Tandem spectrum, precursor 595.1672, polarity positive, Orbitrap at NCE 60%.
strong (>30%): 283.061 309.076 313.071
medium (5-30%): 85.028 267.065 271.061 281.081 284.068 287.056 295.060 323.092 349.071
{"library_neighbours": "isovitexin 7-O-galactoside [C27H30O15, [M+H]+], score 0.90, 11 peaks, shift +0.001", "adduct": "[M+H]+", "neutral_mass": "594.1585", "formula": "C27H30O15", "precursor_ion": "C27H31O15+", "fragments": "313.071 C17H13O6+, 309.076 C18H13O5+, 295.060 C17H11O5+, 283.061 C16H11O5+, 267.065 C16H11O4+", "np_class": "Shikimates and Phenylpropanoids > Flavonoids > Flavones", "groups": "phenol; alcohol; glycoside; benzene ring", "smiles": "C1(CO)OC(OC2C(c3c(O)cc(O)c4c(=O)cc(-c5ccc(O)cc5)oc34)OC(CO)C(O)C2O)C(O)C(O)C1O", "reported_from": "Cannabis sativa, Trollius ledebouri, Adonis aleppica"}
